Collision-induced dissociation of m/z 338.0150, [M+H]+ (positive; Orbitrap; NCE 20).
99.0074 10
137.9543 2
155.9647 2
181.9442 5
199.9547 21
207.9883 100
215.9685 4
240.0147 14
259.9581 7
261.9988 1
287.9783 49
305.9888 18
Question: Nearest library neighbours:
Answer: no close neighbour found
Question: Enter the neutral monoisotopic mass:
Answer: 337.0079
Question: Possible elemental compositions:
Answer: C14H11NO5S2 (-0.4 ppm), C11H13Cl2F4NS (-1.4 ppm), C8H8ClF4N3O5 (-3.4 ppm); 49 CHNOPSFCl formulas within 5 ppm
Question: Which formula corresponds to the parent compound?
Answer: C14H11NO5S2
Question: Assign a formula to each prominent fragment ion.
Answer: 305.9888 C13H8NO4S2+; 287.9783 C13H6NO3S2+; 207.9883 C9H6NOS2+
Question: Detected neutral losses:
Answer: CH4O (methanol) to 305.9888
Question: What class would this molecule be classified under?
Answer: Bi- and oligothiophenes
Question: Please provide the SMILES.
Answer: OC(=O)C=CC(=O)Nc1cc(-c2cccs2)sc1C(=O)OC
